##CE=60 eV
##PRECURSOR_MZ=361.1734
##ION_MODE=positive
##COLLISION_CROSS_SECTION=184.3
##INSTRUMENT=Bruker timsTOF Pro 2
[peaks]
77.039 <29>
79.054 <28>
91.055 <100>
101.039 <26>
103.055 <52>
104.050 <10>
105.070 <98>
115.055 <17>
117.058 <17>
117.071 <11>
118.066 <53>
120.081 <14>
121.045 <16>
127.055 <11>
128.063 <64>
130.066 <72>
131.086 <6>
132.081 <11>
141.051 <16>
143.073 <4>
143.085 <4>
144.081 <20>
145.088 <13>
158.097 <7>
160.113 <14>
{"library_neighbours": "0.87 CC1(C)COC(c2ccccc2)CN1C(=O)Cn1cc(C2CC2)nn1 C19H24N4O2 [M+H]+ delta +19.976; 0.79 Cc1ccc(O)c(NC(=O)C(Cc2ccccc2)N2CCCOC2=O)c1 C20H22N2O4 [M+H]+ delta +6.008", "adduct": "[M+H]+", "neutral_mass": "360.1649", "formula": "C20H22F2N2O2", "fragments": "130.066 C9H8N+, 105.070 C8H9+, 91.055 C7H7+", "rdbe": "10", "smiles": "CC1CN(C(=O)NCCc2c(F)cccc2F)CC(c2ccccc2)O1"}
